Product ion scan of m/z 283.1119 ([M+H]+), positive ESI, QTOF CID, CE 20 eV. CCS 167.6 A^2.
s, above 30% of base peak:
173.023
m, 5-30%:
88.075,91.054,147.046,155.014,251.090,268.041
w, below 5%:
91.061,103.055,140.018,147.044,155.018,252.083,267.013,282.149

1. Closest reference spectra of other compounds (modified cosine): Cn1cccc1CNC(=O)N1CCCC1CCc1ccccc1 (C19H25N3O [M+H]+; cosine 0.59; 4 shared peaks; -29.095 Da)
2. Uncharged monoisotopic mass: 282.1038
3. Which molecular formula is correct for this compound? C13H18N2O3S
4. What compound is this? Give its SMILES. COCCN(CCC#N)S(=O)(=O)c1ccc(C)cc1
